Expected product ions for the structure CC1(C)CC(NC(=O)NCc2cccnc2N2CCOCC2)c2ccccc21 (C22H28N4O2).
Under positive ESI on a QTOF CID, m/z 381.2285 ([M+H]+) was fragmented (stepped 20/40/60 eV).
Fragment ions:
MZ: 92.0500 ab: 18 assignment: C6H6N+; MZ: 121.0765 ab: 43 assignment: C7H9N2+; MZ: 145.1017 ab: 40 assignment: C11H13+; MZ: 149.0714 ab: 22 assignment: C8H9N2O+; MZ: 165.1026 ab: 69 assignment: C9H13N2O+; MZ: 177.1026 ab: 100 assignment: C10H13N2O+; MZ: 220.1084 ab: 88 assignment: C11H14N3O2+; MZ: 381.2292 ab: 42 assignment: C22H29N4O2+
CCS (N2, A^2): 199.1
